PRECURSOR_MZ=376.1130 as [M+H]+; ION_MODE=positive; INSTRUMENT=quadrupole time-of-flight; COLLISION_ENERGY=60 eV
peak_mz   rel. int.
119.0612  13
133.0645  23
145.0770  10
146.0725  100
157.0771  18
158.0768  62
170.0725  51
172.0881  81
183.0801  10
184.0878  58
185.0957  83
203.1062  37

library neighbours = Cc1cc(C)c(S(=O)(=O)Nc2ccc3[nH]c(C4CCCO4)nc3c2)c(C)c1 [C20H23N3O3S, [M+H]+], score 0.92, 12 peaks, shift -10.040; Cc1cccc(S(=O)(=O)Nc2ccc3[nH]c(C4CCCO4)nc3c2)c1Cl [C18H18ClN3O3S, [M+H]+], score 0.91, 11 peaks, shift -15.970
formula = C18H18FN3O3S
name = 2-fluoro-6-methyl-N-[2-(oxolan-2-yl)-1H-1,3-benzodiazol-5-yl]benzene-1-sulfonamide
smiles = Cc1cccc(F)c1S(=O)(=O)Nc1ccc2[nH]c(C3CCCO3)nc2c1
